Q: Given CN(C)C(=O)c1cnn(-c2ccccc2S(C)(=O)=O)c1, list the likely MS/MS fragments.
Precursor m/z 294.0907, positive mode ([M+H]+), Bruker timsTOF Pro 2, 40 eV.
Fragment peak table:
72.0449:78[C3H6NO+] 114.0480:21 131.0370:8 142.0531:13 143.0377:46 159.0324:40 170.0482:66[C10H6N2O+] 171.0563:73[C10H7N2O+] 182.0282:14 214.0983:16[C12H12N3O+] 222.0224:35 249.0339:100[C11H9N2O3S+]
Ion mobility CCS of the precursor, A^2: 162.0
